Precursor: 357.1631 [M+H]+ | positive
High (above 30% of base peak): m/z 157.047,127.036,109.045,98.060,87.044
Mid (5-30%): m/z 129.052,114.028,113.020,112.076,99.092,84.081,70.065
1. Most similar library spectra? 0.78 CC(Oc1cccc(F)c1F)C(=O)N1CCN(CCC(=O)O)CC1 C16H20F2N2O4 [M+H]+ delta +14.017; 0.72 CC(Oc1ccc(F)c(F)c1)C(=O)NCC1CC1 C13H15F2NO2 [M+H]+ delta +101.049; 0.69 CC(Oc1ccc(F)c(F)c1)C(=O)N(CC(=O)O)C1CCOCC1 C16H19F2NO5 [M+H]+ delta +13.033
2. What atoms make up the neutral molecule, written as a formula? C17H22F2N2O4
3. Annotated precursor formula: C17H23F2N2O4+
4. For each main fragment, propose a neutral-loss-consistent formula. 127.036 C7H5F2+; 98.060 C5H8NO+; 87.044 C4H7O2+
5. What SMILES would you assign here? CC(Oc1cccc(F)c1F)C(=O)N1CCN(CCCC(=O)O)CC1
6. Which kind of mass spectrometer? Bruker timsTOF Pro 2
7. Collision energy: 60 eV
8. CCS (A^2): 182.4
